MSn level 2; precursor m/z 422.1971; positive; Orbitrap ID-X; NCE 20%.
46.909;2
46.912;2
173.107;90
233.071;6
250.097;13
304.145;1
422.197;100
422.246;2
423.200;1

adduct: [M+H]+
neutral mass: 421.1903
formula: C26H23N5O
smiles: CC(C)C(NC(=O)c1cc(-c2cccnc2)nc2ccccc12)c1nc2ccccc2[nH]1
